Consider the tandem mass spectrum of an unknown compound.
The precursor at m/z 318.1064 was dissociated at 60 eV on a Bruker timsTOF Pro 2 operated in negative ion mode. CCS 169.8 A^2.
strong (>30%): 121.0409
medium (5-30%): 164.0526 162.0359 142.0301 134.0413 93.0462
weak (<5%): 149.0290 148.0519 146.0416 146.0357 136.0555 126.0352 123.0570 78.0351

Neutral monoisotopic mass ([M-H]-): 318.1064 + 1.0073 = 319.1137 Da
Accurate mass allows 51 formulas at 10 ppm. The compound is C16H15F2N3O2 (+1.4 ppm, 10 rings plus double bonds).
Observed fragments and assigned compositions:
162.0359 C9H5FNO-, loss of C7H9FN2O
142.0301 C9H4NO-, loss of C7H10F2N2O
134.0413 C8H5FN-, loss of C8H9FN2O2
121.0409 C6H5N2O-, loss of C10H9F2NO
93.0462 C5H5N2-, loss of C11H9F2NO2
Note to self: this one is O=C(CCc1cc(F)ccc1F)N1CCc2nc[nH]c(=O)c2C1, C16H15F2N3O2.
